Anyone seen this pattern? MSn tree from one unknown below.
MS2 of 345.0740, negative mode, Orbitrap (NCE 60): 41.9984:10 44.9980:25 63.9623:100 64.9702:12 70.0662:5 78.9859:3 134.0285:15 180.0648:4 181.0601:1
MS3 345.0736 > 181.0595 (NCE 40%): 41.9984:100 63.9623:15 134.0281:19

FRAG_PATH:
C11H16F3N2O5S- -(C5H8O4S)-> C6H8F3N2O-
ADDUCT: [M+HCOO]-
FORMULA: C10H15F3N2O3S
SMILES: O=C(NCC1(C(F)(F)F)CC1)N1CCS(=O)(=O)CC1
